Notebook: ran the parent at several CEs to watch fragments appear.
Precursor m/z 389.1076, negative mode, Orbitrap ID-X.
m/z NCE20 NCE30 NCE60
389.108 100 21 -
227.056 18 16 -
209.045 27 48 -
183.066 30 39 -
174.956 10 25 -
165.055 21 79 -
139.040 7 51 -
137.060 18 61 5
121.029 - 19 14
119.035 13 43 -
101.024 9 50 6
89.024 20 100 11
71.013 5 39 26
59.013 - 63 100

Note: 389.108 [C16H21O11-] is the top peak at low CE, replaced by 59.013 [C2H3O2-] once the energy is high.
- Ionization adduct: [M-H]-
- Which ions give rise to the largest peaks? 227.056 C10H11O6-; 209.045 C10H9O5-; 183.066 C9H11O4-; 165.055 C9H9O3-; 139.040 C7H7O3-; 137.060 C8H9O2-; 121.029 C7H5O2-; 119.035 C4H7O4-
- State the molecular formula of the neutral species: C16H22O11
- What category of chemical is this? Lipids and lipid-like molecules > Prenol lipids > Terpene glycosides
- Structure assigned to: Deacetylasperulosidic acid
- Proposed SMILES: O=C(O)C1=COC(OC2OC(CO)C(O)C(O)C2O)C2C(CO)=CC(O)C12
